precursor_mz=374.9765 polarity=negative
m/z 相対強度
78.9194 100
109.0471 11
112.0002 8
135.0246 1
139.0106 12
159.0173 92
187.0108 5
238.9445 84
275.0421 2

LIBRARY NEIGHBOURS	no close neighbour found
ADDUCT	[M-H]-
NEUTRAL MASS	375.9834
FORMULA	C14H9BrF4N2O
FRAGMENTS	159.0173 C6H2F3N2-; 139.0106 C6HF2N2-; 78.9194 Br-
SMILES	O=C(Cc1ccccc1F)Nc1ncc(C(F)(F)F)cc1Br
INSTRUMENT	Bruker timsTOF Pro 2
COLLISION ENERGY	40 eV
CCS	168.4
